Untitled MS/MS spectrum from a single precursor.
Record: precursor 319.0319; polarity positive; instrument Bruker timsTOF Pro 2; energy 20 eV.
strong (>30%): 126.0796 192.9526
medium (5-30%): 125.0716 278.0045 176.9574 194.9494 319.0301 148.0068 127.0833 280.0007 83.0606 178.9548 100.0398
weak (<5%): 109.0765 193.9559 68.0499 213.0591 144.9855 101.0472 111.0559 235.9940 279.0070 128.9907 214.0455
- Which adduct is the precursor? [M+H]+
- What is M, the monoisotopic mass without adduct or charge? 318.0241
- Precursor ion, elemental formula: C12H13ClFN2O3S+
- Calculated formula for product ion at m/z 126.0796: C6H10N2O+
- From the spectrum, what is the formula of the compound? C12H12ClFN2O3S
- Note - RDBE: 7
- SMILES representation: Cc1noc(C)c1N(C)S(=O)(=O)c1c(F)cccc1Cl
